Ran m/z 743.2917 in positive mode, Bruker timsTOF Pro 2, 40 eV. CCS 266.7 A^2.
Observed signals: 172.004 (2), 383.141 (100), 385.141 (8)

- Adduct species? [2M+Na]+
- Neutral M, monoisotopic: 360.1508
- What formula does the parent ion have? C38H48N4NaO6S2+
- Based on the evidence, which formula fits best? C19H24N2O3S
- Unsaturation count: 9
- Which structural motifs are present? sulfone, urea, benzene ring, piperidine
- Structure, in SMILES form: CS(=O)(=O)CCNC(=O)N1CCC(c2cccc3ccccc23)CC1
